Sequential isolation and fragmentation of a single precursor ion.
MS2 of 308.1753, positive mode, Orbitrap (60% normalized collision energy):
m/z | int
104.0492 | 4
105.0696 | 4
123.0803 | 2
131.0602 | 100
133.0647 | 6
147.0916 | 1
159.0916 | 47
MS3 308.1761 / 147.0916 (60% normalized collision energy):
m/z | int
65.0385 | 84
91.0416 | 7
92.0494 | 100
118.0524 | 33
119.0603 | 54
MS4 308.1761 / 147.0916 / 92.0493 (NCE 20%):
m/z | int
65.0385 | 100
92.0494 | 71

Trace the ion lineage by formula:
C19H22N3O+, minus C10H11NO gives C9H11N2+, minus C3H5N gives C6H6N+
Question: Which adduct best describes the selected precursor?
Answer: [M+H]+
Question: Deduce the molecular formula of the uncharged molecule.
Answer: C19H21N3O
Question: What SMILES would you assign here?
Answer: CCn1nc(CNC(=O)c2cc(C)cc(C)c2)c2ccccc21
